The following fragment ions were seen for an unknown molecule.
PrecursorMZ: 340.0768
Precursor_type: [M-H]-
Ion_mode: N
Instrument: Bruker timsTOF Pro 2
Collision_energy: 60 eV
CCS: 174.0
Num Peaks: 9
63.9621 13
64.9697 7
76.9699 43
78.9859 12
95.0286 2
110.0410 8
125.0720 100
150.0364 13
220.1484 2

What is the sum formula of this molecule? C14H16FN3O4S
SMILES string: CCCc1noc(CS(=O)(=O)CC(=O)Nc2cccc(F)c2)n1
